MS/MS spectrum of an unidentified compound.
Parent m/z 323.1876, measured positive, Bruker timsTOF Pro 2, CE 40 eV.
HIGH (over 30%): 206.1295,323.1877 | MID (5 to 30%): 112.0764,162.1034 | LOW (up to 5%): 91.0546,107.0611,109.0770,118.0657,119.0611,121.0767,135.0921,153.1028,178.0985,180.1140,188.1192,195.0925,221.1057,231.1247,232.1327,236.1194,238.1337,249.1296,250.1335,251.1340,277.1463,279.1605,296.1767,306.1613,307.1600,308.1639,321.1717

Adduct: [M+H-H2O]+
Formula: C19H24N4O2
Smiles: CC(=O)N1CCC(NC(=O)CCc2c(C)n[nH]c2C)c2ccccc21
